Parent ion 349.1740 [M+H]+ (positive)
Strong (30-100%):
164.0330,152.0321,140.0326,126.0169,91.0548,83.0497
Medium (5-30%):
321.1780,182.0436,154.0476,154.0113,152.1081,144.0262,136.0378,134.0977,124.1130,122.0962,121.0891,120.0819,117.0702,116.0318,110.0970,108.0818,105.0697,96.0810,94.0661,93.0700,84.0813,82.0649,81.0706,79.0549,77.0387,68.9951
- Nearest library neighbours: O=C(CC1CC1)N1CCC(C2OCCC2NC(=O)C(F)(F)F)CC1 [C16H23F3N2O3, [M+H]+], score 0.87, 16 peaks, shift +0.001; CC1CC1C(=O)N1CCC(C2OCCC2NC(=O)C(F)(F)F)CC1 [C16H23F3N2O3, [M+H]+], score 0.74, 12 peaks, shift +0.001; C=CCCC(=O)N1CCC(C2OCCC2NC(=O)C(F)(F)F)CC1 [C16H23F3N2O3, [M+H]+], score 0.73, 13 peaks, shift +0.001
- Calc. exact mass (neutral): 348.1661
- Formula: C16H23F3N2O3
- For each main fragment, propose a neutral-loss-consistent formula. 164.0330 C6H5F3NO+; 152.0321 C5H5F3NO+; 126.0169 C3H3F3NO+
- Which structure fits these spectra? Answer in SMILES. CC1(C(=O)N2CCC(C3OCCC3NC(=O)C(F)(F)F)CC2)CC1
- MS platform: Bruker timsTOF Pro 2
- CE: 60 eV
- CCS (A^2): 178.0
